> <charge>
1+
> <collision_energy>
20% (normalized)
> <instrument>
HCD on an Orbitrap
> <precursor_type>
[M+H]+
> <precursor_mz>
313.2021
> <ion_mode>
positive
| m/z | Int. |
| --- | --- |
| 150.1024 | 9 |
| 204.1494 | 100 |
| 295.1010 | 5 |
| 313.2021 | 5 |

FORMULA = C18H24N4O
FRAGMENTS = 204.1494 C12H18N3+; 150.1024 C8H12N3+
SMILES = Cc1cccc(OCC2CCCN(c3nc(C)cc(C)n3)C2)n1
NAME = 4,6-dimethyl-2-(3-{[(6-methylpyridin-2-yl)oxy]methyl}piperidin-1-yl)pyrimidine
